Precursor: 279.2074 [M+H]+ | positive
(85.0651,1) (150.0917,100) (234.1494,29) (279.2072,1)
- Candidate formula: C16H26N2O2
- For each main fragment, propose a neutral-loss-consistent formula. 234.1494 C14H20NO2+; 150.0917 C9H12NO+
- Functional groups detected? amide; methoxy; tertiary amine; benzene ring
- SMILES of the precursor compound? CCCCC(=O)NCC(c1ccccc1OC)N(C)C
- Which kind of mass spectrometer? Bruker timsTOF Pro 2
- Which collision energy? 20 eV
- Collision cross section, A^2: 169.6
